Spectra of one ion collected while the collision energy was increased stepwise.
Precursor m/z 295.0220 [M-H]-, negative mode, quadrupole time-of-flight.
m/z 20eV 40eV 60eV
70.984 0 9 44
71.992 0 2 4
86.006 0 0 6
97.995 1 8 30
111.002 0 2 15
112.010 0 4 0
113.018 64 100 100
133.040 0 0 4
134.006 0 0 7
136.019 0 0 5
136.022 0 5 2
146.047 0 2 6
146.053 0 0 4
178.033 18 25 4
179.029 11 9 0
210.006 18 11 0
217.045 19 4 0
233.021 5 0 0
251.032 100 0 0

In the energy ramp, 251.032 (C11H11N2OS2-) starts as the base peak and 113.018 (C4H5N2S-) ends as it.
Question: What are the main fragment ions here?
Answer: 251.032 C11H11N2OS2-, 113.018 C4H5N2S-, 111.002 C4H3N2S-
Question: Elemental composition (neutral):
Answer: C12H12N2O3S2
Question: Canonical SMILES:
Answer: Cc1cc(C(=O)NCc2nc(C(=O)O)cs2)c(C)s1
